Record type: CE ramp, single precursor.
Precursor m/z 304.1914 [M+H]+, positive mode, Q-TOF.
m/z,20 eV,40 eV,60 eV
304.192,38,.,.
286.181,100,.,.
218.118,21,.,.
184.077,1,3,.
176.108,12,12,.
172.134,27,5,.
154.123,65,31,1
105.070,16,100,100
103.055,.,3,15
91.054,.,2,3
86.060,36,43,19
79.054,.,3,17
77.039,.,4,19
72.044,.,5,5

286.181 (C18H24NO2+) rules the low-energy spectrum, and 105.070 (C8H9+) rules the high-energy one.
Question: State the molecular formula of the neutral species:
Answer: C18H25NO3
Question: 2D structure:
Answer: Cc1ccccc1CC(=O)N1CCOCC1C1CCCC1O
